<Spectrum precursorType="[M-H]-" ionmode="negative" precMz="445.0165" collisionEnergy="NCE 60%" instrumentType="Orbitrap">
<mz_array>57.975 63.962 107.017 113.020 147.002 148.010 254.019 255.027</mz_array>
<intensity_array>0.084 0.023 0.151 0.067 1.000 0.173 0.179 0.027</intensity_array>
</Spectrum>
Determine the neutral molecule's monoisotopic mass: 446.0240
Which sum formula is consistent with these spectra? C17H16F2N2O4S3
MS2 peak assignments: 254.019 C10H10N2O2S2-; 147.002 C7H3N2S-; 113.020 C6H3F2-; 107.017 C3H7O2S-
Chemical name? 1-(3,5-DIFLUOROPHENYL)-N-[2-(PROPANE-1-SULFONYL)-1,3-BENZOTHIAZOL-6-YL]METHANESULFONAMIDE
Proposed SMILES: CCCS(=O)(=O)c1nc2ccc(NS(=O)(=O)Cc3cc(F)cc(F)c3)cc2s1
